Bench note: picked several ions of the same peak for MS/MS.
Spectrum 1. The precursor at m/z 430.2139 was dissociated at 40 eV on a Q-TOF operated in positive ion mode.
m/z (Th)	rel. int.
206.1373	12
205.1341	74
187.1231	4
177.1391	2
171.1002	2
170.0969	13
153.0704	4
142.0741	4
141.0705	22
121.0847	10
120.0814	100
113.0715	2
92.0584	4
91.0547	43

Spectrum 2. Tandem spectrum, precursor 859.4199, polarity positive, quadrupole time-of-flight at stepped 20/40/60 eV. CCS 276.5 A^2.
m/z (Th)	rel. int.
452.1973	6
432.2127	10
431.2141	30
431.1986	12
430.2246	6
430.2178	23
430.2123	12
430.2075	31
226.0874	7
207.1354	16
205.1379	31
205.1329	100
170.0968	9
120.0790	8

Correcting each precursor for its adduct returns 429.2066 from 430.2139 as [M+H]+; 429.2063 from 859.4199 as [2M+H]+.
formula	C26H27N3O3
fragments	from the [M+H]+ precursor, 205.1341 C12H17N2O+; 170.0969 C12H12N+; 141.0705 C11H9+; 120.0814 C8H10N+; 91.0547 C7H7+
smiles	CN(C(=O)CNC(=O)Cc1cccc2ccccc12)C1CCN(Cc2ccccc2)C1=O
